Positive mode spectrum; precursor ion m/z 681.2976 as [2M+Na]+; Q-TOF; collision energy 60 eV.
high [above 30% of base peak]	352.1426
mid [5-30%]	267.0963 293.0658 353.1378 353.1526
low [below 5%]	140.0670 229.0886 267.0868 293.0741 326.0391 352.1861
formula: C18H20FN3O2
rdbe: 10
